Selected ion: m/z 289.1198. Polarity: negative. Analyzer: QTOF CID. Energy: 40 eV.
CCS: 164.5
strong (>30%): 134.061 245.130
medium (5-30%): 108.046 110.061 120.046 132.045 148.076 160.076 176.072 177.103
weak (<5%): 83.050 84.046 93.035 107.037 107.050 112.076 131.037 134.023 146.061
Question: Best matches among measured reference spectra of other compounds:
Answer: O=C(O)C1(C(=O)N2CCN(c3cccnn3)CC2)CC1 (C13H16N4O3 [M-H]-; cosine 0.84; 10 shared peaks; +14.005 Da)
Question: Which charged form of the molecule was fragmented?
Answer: [M-H]-
Question: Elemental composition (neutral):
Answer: C15H18N2O4
Question: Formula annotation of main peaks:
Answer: 245.130 C14H17N2O2-, 134.061 C8H8NO-, 120.046 C7H6NO-
Question: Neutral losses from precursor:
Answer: CO2 (carbon dioxide) to 245.130
Question: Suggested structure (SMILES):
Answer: C1CN(c2cccc(O)c2)CCN1C(=O)C1(C(=O)O)CC1
